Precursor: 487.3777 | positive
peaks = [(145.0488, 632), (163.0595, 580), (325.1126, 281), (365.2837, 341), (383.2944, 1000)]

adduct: [M+H-H2O]+
neutral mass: 504.3815
formula: C31H52O5
instrument: Orbitrap ID-X
collision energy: 15% (normalized)
